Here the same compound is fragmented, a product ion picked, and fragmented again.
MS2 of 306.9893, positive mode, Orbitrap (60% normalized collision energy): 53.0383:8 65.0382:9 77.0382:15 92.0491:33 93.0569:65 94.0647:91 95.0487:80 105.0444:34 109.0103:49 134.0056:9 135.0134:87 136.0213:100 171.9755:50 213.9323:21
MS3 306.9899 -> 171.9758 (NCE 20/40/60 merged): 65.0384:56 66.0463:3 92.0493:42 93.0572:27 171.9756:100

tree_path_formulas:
C13H12BrN2S+ -(C7H5NS)-> C6H7BrN+
1. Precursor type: [M+H]+
2. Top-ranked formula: C13H11BrN2S
3. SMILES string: S=C(Nc1ccccc1)Nc1ccccc1Br
